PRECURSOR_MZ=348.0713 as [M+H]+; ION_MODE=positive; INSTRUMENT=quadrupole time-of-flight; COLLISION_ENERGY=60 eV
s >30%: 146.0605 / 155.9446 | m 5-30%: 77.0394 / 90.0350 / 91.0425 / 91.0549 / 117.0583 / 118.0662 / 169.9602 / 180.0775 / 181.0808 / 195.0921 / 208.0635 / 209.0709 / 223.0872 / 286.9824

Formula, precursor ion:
C16H19BrN3O+
Peak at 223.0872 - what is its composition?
C14H11N2O+
Diagnostic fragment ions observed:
91.0549 = benzyl/tropylium; 77.0394 = phenyl
Which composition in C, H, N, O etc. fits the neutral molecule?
C16H18BrN3O
RDB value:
9
Detected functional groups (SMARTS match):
amide, tertiary amine, benzene ring, pyridine, aryl bromide
In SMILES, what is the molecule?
O=C(Nc1cc(C)cc(CN(C)C)c1)c1ncccc1Br
What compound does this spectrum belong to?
3-bromo-N-{3-[(dimethylamino)methyl]-5-methylphenyl}pyridine-2-carboxamide
